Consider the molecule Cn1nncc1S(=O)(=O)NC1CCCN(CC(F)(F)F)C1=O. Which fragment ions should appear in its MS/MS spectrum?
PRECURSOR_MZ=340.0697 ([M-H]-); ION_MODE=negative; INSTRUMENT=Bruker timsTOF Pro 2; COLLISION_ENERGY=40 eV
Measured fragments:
++ (5-30%):
140.0523; 63.9625
+++ (>30%):
340.0707; 195.0757; 193.0602; 175.0692; 155.0634; 135.0564
